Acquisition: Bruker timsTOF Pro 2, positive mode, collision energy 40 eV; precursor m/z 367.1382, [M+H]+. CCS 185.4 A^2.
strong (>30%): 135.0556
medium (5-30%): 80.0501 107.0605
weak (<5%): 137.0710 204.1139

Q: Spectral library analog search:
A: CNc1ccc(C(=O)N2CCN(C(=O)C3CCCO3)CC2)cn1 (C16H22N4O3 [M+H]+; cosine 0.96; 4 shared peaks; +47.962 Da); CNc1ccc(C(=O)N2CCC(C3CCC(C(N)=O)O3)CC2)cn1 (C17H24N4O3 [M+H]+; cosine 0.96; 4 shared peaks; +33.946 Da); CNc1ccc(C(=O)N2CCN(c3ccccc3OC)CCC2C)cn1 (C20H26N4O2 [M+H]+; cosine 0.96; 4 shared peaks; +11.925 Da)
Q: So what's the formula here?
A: C17H17F3N4O2
Q: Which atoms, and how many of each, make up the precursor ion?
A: C17H18F3N4O2+
Q: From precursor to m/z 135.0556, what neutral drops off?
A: C10H11F3N2O
Q: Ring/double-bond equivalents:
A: 10
Q: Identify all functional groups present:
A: amide; pyridine; pyrrolidine; trifluoromethyl
Q: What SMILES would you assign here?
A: c1(NC)ccc(C(=O)N2CCC(Oc3ccc(C(F)(F)F)cn3)C2)cn1
